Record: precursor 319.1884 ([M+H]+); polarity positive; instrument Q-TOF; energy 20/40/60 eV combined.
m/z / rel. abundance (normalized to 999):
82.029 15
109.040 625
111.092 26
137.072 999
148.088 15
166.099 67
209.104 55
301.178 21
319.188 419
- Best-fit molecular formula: C15H22N6O2
- What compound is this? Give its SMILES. CCn1cc(C(=O)NCC2CCC(c3nc(C)n[nH]3)O2)c(C)n1
